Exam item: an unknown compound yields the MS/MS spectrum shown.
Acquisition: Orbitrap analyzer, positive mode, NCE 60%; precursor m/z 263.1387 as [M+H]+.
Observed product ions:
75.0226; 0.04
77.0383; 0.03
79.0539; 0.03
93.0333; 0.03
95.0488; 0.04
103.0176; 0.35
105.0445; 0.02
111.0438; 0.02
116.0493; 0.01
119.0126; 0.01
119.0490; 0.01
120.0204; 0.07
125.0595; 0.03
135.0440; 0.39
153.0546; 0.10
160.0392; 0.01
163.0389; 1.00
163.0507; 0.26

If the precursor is [M+H]+, then M = 263.1387 - 1.0073 = 262.1314 Da.
7 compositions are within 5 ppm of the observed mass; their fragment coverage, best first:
C14H18N2O3 -1.2 ppm, 89%
C12H20F2N2S -0.4 ppm, 47%
C7H15FN8O2 +4.7 ppm, 27%
The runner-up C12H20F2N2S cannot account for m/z 135.0440, which C14H18N2O3 explains as C8H7O2+.
Fragment-based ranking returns C14H18N2O3; error = -1.2 ppm, RDBE = 7.
Assigned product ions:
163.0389 C9H7O3+, loss of C5H12N2
135.0440 C8H7O2+, loss of C6H12N2O
120.0204 C7H4O2+, loss of C7H15N2O
103.0176 C7H3O+, loss of C7H16N2O2
95.0488 C6H7O+, loss of C8H12N2O2
79.0539 C6H7+, loss of C8H12N2O3
77.0383 C6H5+, loss of C8H14N2O3; phenyl
75.0226 C6H3+, loss of C8H16N2O3
Assign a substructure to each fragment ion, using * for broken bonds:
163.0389 *C(=O)c1ccc(C(=O)OC)cc1
135.0440 *c1ccc(C(=O)OC)cc1
120.0204 *OC(=O)c1ccc(*)cc1
79.0539 *c1ccc(*)cc1
The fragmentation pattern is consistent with COC(=O)c1ccc(C(=O)N2CCC(N)CC2)cc1, formula C14H18N2O3.
